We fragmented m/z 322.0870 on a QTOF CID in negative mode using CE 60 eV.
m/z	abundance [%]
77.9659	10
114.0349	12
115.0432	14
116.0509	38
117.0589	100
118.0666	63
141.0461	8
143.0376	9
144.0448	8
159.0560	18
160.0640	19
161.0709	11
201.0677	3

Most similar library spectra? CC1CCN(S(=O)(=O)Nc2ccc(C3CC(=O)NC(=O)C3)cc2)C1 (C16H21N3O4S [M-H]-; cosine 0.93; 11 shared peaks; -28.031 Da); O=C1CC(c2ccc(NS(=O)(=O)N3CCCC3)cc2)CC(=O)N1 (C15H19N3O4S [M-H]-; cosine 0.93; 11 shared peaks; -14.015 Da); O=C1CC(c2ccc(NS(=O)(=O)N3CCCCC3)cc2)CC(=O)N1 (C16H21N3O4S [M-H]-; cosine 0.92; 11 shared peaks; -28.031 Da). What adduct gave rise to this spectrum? [M-H]-. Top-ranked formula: C14H17N3O4S. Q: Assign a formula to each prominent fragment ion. 118.0666 C8H8N-; 117.0589 C8H7N-; 116.0509 C8H6N-. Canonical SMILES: O=C1CC(c2ccc(NS(=O)(=O)N3CCC3)cc2)CC(=O)N1.
